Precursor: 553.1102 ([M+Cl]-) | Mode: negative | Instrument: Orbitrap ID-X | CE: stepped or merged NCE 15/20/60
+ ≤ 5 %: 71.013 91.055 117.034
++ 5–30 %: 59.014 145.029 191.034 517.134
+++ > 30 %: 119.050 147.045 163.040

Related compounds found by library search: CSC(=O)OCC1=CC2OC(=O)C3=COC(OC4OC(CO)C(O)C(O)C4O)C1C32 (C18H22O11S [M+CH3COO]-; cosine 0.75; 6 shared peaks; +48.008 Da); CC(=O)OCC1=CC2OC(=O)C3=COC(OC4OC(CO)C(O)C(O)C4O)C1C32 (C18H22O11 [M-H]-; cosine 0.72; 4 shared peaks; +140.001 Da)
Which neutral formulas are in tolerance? C25H29Cl2N4O2P (+0.5 ppm), C17H26F4N6O4S2 (+2.9 ppm), C25H26O12 (-3.1 ppm); 276 CHNOPSFCl formulas within 5 ppm
Formula: C25H26O12
Parent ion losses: ClH (hydrogen chloride) to 517.134
Likely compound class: Phenylpropanoids and polyketides / Cinnamic acids and derivatives
Which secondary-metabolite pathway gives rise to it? Terpenoids > Monoterpenoids > Iridoids monoterpenoids
Q: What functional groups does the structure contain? ester; lactone; phenol; alcohol; glycoside; benzene ring
Inferred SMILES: O(C1OC(CO)C(O)C(O)C1O)C1OC=C2C(=O)OC3C=C(COC(=O)C=Cc4ccc(O)cc4)C1C23
What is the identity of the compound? 10-O-Coumaroyl-10-O-deacetylasperuloside
Anyone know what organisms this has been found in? Daphniphyllum himalense, Daphniphyllum himalaense, Daphniphyllum angustifolium
